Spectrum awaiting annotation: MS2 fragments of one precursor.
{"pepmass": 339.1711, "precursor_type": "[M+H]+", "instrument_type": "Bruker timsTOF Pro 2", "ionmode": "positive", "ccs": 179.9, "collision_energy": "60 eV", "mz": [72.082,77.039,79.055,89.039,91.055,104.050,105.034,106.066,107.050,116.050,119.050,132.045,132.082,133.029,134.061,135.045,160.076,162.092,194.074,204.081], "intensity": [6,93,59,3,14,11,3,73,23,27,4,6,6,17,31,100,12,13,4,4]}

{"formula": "C20H22N2O3", "smiles": "C1(N(CC)Cc2ccccc2C(=O)O)CCN(c2ccccc2)C1=O", "name": "2-{[ethyl(2-oxo-1-phenylpyrrolidin-3-yl)amino]methyl}benzoic acid"}
